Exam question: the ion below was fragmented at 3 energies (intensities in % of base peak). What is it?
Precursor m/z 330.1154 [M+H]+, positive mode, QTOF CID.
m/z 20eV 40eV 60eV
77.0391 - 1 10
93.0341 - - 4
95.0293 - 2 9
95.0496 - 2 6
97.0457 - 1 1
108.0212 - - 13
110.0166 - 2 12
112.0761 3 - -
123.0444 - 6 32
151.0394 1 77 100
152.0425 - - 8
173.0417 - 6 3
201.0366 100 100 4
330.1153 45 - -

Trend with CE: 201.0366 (C9H7F2O3+) dominant early, 151.0394 (C8H7O3+) dominant late.
- Assigned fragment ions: 201.0366 C9H7F2O3+; 151.0394 C8H7O3+; 123.0444 C7H7O2+; 77.0391 C6H5+
- Which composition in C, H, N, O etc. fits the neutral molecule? C15H17F2NO5
- Structure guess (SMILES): O(C)c1cc(C(=O)N2CCC(C(=O)O)CC2)ccc1OC(F)F
